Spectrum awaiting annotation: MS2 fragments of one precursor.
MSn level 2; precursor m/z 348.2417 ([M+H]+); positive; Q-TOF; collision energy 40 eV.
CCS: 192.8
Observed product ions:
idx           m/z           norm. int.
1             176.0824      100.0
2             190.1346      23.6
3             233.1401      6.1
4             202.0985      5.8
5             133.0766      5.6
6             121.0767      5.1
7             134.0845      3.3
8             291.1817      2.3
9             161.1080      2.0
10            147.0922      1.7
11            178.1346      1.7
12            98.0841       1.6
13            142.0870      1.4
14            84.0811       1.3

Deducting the [M+H]+ adduct from the precursor gives 348.2417 - 1.0073 = 347.2344 Da.
Mass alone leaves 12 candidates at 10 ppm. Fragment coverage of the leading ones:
C13H27F2N9 -3.8 ppm, 8%
C23H29N3 -5.0 ppm, 28%
C18H29N5O2 +6.6 ppm, 99%
C20H30FN3O -8.3 ppm, 94%
C13H30ClN9 +9.1 ppm, 69%
Anyone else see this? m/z 233.1401 fits C12H17N4O+ from C18H29N5O2 but nothing from C20H30FN3O.
Top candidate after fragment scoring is C18H29N5O2 at +6.6 ppm with RDBE 7.
Fragment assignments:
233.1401 C12H17N4O+, loss of C6H13NO
202.0985 C11H12N3O+, loss of C7H18N2O
190.1346 C11H16N3+, loss of C7H14N2O2
176.0824 C9H10N3O+, loss of C9H20N2O
133.0766 C8H9N2+, loss of C10H21N3O2
Suggested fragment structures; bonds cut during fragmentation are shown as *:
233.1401 *C(=O)NCc1ccc(N2CCN(C)CC2)nc1
190.1346 *Cc1ccc(N2CCN(C)CC2)nc1
Assigned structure COC1CCCN(C(=O)NCc2ccc(N3CCN(C)CC3)nc2)C1; molecular formula C18H29N5O2.
